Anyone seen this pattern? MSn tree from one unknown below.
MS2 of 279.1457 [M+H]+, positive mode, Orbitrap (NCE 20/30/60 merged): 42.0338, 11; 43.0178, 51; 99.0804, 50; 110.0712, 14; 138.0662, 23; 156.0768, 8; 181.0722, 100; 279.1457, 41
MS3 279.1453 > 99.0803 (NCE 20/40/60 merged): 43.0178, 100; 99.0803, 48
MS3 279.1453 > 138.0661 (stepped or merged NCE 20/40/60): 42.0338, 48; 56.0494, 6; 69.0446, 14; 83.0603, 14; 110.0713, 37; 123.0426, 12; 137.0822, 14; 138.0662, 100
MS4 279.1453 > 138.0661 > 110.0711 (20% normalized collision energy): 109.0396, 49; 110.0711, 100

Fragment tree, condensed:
C13H19N4O3+ -(C7H8N4O2)-> C6H11O+
Formula	C13H18N4O3
Class	Purines and purine derivatives
Smiles	Cn1cnc2c1c(=O)n(CCCCC(C)=O)c(=O)n2C
Name	pentoxifylline
